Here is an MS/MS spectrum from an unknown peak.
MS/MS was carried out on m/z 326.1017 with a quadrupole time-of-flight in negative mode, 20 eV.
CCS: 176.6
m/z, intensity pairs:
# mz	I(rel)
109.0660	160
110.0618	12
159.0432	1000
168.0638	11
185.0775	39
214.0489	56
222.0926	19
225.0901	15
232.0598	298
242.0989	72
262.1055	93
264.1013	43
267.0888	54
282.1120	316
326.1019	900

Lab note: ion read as [M-H]-, so M = 326.1017 + 1.0073 = 327.1090 Da.
Mass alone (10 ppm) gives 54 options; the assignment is C16H16F3NO3, error +2.3 ppm, RDBE 8.
My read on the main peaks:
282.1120 C15H15F3NO-, loss of carbon dioxide (CO2)
267.0888 C14H12F3NO-, loss of C2H3O2
264.1013 C15H13F3N-, loss of CH2O3
262.1055 C12H15F3NO2-, loss of C4O
242.0989 C15H13FNO-, loss of CH2F2O2
232.0598 C10H9F3NO2-, loss of C6H6O
214.0489 C10H7F3NO-, loss of C6H8O2
159.0432 C8H6F3-, loss of C8H9NO3
109.0660 C7H9O-, loss of C9H6F3NO2
Fragment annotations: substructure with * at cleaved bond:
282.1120 *CN(Cc1ccc(C(F)(F)F)cc1)C(=O)C1CC=CC1
267.0888 *N(Cc1ccc(C(F)(F)F)cc1)C(=O)C1CC=CC1
232.0598 *N(CC(=O)O)Cc1ccc(C(F)(F)F)cc1
159.0432 *Cc1ccc(C(F)(F)F)cc1
Compound: O=C(O)CN(Cc1ccc(C(F)(F)F)cc1)C(=O)C1CC=CC1; Formula: C16H16F3NO3
